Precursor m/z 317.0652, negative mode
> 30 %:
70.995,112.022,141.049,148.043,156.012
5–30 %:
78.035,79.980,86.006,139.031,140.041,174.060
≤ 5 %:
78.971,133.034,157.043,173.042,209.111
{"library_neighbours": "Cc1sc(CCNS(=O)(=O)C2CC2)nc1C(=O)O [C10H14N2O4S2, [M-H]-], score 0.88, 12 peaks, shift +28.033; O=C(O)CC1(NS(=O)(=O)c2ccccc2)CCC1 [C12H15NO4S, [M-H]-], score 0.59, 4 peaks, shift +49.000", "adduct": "[M-H]-", "formula": "C12H18N2O4S2", "fragments": "156.012 C6H6NO2S-, 148.043 C5H10NO2S-, 141.049 C6H9N2S-, 112.022 C5H6NS-, 70.995 C3H3S-", "smiles": "Cc1sc(CCNS(=O)(=O)CCC2CC2)nc1C(=O)O", "name": "2-[2-(2-cyclopropylethanesulfonamido)ethyl]-5-methyl-1,3-thiazole-4-carboxylic acid", "instrument": "Bruker timsTOF Pro 2", "collision_energy": "40 eV", "ccs": "192.2"}
